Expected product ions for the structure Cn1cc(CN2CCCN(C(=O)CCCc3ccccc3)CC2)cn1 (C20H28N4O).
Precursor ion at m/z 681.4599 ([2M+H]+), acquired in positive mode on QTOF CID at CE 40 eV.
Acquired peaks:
strong (>30%): 95.061 341.235
medium (5-30%): 245.165 259.179
CCS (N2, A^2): 258.0
